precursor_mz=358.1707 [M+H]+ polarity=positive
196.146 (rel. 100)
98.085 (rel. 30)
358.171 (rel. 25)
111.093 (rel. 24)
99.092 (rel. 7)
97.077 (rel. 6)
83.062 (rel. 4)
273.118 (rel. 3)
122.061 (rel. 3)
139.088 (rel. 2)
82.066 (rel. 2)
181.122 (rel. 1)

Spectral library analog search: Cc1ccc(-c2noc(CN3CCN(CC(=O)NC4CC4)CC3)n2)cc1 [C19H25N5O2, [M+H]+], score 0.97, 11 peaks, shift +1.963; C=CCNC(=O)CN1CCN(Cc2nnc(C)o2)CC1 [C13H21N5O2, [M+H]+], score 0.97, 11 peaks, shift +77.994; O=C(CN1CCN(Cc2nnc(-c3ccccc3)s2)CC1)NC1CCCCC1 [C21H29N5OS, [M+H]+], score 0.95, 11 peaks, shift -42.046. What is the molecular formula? C18H23N5OS. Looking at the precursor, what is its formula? C18H24N5OS+. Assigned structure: O=C(CN1CCN(Cc2nnc(-c3ccccc3)s2)CC1)NC1CC1. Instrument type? Bruker timsTOF Pro 2. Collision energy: 20/40/60 eV combined. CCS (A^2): 190.9.
